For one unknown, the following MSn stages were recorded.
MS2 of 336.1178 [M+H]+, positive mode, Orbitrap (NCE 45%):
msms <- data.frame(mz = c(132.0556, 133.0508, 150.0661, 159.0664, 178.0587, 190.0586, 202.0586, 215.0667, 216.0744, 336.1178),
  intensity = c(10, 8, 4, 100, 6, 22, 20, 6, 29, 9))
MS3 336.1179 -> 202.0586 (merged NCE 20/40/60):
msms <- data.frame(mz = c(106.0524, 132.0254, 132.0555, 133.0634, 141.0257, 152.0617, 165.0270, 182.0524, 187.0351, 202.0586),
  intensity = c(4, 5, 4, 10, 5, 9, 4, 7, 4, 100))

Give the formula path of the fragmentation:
C14H13F3N7+ -(C6H6N4)-> C8H7F3N3+
Q: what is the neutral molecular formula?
C14H12F3N7
In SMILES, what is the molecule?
CN(c1nccc(C(F)(F)F)n1)C1CN(c2nccnc2C#N)C1
